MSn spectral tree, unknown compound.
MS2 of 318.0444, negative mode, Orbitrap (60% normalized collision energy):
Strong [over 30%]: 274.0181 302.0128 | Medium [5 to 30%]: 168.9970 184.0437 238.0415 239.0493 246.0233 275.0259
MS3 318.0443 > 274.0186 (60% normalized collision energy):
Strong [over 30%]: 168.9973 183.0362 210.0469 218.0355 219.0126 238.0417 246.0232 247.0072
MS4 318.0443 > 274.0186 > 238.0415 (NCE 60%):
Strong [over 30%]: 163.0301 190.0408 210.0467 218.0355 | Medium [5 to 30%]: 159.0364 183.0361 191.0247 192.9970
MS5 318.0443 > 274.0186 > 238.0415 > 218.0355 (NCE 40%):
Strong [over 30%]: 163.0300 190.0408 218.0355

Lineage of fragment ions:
C15H10ClFN3O2- -(C2H4O)-> C13H6ClFN3O- -(ClH)-> C13H5FN3O- -(FH)-> C13H4N3O-
Question: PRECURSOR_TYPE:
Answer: [M-H]-
Question: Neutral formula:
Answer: C15H11ClFN3O2
Question: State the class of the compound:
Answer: Diazanaphthalenes / Benzodiazines
Question: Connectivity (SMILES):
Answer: COc1cc2ncnc(Nc3ccc(F)c(Cl)c3)c2cc1O
